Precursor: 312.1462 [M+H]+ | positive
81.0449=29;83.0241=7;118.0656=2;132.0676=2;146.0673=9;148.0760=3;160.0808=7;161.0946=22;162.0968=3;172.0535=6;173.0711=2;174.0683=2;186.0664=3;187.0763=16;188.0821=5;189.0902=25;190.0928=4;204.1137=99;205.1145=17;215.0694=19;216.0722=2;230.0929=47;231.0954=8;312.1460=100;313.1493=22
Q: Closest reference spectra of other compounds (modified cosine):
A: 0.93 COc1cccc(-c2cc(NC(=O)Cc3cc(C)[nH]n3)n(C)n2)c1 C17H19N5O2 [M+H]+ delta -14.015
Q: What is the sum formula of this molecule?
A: C16H17N5O2
Q: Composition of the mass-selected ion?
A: C16H18N5O2+
Q: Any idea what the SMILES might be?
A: COc1cccc(-c2cc(NC(=O)Cc3ccn[nH]3)n(C)n2)c1
Q: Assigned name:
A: N-[3-(3-methoxyphenyl)-1-methyl-1H-pyrazol-5-yl]-2-(1H-pyrazol-5-yl)acetamide
Q: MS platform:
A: Bruker timsTOF Pro 2
Q: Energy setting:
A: 20/40/60 eV combined
Q: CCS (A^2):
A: 178.4
